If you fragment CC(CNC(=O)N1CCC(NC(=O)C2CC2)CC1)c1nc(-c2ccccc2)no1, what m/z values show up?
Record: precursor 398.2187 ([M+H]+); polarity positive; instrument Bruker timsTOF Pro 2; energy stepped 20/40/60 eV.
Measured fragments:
169.1346  100 / 127.0877  78 / 398.2199  39 / 195.1139  18 / 84.0821  17 / 230.0933  12 / 119.0615  6 / 145.0404  5 / 101.1083  3 / 84.0457  3 / 152.1080  2 / 187.0878  2
CCS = 187.7
